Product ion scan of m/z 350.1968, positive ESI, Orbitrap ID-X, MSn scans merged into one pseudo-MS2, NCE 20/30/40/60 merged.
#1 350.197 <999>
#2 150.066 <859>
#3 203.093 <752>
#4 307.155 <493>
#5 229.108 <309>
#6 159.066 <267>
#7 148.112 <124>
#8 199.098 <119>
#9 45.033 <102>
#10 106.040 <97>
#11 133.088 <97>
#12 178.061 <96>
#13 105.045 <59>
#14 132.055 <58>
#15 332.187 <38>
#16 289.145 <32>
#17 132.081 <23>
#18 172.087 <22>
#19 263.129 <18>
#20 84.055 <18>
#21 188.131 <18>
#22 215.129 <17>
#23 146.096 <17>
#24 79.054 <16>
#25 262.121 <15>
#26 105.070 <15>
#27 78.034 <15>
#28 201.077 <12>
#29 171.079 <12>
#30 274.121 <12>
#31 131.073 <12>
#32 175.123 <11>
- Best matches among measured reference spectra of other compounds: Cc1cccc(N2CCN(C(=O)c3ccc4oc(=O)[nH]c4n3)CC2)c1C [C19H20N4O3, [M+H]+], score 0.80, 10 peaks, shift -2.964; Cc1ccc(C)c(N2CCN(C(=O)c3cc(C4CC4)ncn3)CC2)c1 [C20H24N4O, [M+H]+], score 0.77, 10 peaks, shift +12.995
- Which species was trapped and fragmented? [M+H]+
- How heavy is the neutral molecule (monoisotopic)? 349.1903
- Formula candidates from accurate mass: C12H27N7O3S (-0.2 ppm), C20H23N5O (-2.1 ppm), C9H25F2N7O5 (+2.9 ppm), C12H25ClFN9 (-2.9 ppm), C14H28ClF4N3 (-3.6 ppm); 14 CHNOPSFCl formulas within 5 ppm
- MolecularFormula: C20H23N5O
- Major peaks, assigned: 307.155 C18H19N4O+; 229.108 C12H13N4O+; 203.093 C10H11N4O+; 199.098 C11H11N4+; 159.066 C8H7N4+; 148.112 C10H14N+; 133.088 C9H11N+; 132.055 C7H6N3+
- Proposed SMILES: Cc1ccc(C)c(N2CCN(C(=O)c3cc(C)n4nccc4n3)CC2)c1
- What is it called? 1-(2,5-DIMETHYLPHENYL)-4-{7-METHYLPYRAZOLO[1,5-A]PYRIMIDINE-5-CARBONYL}PIPERAZINE
